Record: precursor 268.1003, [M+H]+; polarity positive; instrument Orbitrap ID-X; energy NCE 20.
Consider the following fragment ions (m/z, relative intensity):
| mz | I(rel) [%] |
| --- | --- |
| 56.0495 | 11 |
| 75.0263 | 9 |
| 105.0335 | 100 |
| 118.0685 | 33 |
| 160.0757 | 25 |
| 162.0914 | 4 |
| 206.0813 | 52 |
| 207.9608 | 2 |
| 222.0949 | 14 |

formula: C13H17NO3S
smiles: c1ccccc1C(=O)NC(CCSCC)C(=O)O
